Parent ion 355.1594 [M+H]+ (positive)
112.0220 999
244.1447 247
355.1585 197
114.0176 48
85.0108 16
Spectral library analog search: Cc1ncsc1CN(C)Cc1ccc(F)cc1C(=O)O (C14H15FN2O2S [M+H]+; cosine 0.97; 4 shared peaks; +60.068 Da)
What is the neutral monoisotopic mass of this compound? 354.1514
Formula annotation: C19H22N4OS
Annotated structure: Cc1ncsc1CN(C)CC1CCN(C(=O)c2ccc(C#N)cc2)C1
MS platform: Bruker timsTOF Pro 2
Collision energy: 20 eV
Collision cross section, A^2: 186.1
